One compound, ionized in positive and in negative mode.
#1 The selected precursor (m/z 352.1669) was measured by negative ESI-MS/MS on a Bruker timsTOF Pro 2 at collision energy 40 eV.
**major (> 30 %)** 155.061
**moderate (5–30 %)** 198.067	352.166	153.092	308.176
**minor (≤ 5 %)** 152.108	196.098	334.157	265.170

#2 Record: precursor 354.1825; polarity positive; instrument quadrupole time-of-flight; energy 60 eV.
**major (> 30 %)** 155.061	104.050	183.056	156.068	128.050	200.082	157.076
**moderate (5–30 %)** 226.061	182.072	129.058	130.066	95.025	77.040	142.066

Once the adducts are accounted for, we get 353.1742 from 352.1669 as [M-H]-; 353.1752 from 354.1825 as [M+H]+.
{"formula": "C20H23N3O3", "fragments": "from the [M+H]+ precursor, 200.082 C11H10N3O+; 183.056 C11H7N2O+; 157.076 C10H9N2+; 156.068 C10H8N2+; 155.061 C10H7N2+", "smiles": "O=C(NC1CCCCCCC1C(=O)O)c1cnc(-c2ccccc2)nc1"}
